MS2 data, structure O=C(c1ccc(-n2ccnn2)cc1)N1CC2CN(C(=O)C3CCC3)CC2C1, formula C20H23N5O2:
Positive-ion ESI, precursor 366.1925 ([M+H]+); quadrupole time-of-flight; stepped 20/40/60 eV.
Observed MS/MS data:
75.0242|4
89.0396|12
104.0268|9
116.0506|25
144.0454|100
172.0513|8
256.1452|8
284.1511|17
338.1878|4
366.1940|45
